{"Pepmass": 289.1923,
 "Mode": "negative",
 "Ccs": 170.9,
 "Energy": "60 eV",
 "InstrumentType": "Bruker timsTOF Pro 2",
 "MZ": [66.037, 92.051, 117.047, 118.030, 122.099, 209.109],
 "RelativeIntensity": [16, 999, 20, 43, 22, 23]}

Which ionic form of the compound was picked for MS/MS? [M-H]-. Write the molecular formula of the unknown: C17H26N2O2. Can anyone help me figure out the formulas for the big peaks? 118.030 C7H4NO-; 92.051 C6H6N-. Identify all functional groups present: amide, alcohol, pyridine. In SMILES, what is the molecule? c1ncccc1CC(=O)NC1(CO)CC(C)CC(C)(C)C1.
